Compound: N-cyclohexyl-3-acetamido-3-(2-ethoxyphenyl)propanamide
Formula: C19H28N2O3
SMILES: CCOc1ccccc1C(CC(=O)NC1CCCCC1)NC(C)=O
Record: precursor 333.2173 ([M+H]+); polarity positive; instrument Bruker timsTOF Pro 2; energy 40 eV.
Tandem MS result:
strong (>30%): 83.086 [C6H11+] 105.071 [C8H9+] 121.066 [C8H9O+] 149.097 [C10H13O+] 150.092 [C9H12NO+]
medium (5-30%): 77.039 [C6H5+] 91.055 [C7H7+] 93.071 [C7H9+] 103.055 [C8H7+] 107.050 [C7H7O+] 147.045 [C9H7O2+] 192.103 [C11H14NO2+]
CCS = 186.6
